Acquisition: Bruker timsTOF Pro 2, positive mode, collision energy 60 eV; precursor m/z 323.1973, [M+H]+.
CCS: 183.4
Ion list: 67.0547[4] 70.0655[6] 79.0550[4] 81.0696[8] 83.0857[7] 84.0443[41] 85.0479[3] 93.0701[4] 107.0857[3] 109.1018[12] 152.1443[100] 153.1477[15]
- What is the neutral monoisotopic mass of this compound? 322.1893
- Which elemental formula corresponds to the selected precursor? C17H27N2O4+
- Peak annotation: 152.1443 C10H18N+; 109.1018 C8H13+; 84.0443 C4H6NO+
- Assign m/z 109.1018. C8H13+
- Proposed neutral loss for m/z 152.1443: C7H9NO4
- Key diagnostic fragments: 70.0655 = pyrrolinium (proline/pyrrolidine immonium)
- Based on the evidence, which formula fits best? C17H26N2O4
- Ring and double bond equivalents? 6
- Substructure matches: ester, amide, lactam, methoxy, pyrrolidine
- Output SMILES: N1(C(=O)C2CCC(=O)N2)CC(C2CCCCC2)CC1C(=O)OC
